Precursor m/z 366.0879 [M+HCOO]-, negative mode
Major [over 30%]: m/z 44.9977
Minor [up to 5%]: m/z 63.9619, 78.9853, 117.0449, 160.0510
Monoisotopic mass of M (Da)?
321.0896
What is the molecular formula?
C13H15N5O3S
Assigned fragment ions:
78.9853 CH3O2S-; 63.9619 O2S-
Which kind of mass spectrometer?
Orbitrap ID-X
Energy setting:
NCE 60%
